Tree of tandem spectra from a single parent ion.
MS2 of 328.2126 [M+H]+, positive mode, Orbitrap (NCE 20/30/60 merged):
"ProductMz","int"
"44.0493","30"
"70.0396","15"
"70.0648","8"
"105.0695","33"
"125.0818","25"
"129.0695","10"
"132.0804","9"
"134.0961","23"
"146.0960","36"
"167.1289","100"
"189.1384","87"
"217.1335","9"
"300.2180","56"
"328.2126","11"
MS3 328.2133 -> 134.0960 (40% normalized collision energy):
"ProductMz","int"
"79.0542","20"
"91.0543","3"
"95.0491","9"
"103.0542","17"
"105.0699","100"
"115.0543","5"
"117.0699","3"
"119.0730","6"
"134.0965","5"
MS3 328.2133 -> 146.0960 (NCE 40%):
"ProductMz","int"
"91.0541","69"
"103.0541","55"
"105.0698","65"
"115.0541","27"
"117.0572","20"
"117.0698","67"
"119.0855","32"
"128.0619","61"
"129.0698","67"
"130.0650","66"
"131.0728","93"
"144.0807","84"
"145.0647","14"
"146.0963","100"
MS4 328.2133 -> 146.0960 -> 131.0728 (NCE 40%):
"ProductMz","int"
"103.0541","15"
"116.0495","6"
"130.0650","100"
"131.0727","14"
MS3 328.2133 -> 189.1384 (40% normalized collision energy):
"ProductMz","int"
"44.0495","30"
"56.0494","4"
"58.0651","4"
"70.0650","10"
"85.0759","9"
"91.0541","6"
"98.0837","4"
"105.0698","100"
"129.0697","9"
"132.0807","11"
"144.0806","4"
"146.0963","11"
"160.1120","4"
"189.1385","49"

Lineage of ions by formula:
C18H26N5O+ -(C9H14N4O)-> C9H12N+
C18H26N5O+ -(C8H14N4O)-> C10H12N+ -(CH3)-> C9H9N+
C18H26N5O+ -(C6H9N3O)-> C12H17N2+
1. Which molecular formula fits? C18H25N5O
2. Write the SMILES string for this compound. CC(C)n1ncnc1CN1CCCNC(=O)C1Cc1ccccc1
